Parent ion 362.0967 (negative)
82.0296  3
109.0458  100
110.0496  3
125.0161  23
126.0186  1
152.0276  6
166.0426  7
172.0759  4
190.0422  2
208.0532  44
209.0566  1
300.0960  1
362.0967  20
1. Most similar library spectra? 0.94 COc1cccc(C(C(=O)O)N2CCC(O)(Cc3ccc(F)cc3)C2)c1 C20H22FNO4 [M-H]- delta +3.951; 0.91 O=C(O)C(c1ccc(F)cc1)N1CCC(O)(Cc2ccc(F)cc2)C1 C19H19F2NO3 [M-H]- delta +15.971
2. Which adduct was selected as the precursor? [M-H]-
3. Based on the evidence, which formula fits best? C19H19ClFNO3
4. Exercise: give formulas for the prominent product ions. 208.0532 C11H11ClNO-; 172.0759 C11H10NO-; 166.0426 C9H9ClN-; 152.0276 C8H7ClN-; 125.0161 C7H6Cl-; 109.0458 C7H6F-; 82.0296 C4H4NO-
5. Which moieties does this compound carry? carboxylic acid, alcohol, tertiary amine, benzene ring, pyrrolidine, aryl fluoride, aryl chloride
6. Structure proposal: O=C(O)c1cccc(CN2CCC(O)(Cc3ccc(F)cc3)C2)c1Cl
7. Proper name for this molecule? 2-chloro-3-({3-[(4-fluorophenyl)methyl]-3-hydroxypyrrolidin-1-yl}methyl)benzoic acid
8. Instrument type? Bruker timsTOF Pro 2
9. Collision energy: 20/40/60 eV combined
10. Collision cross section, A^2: 181.8
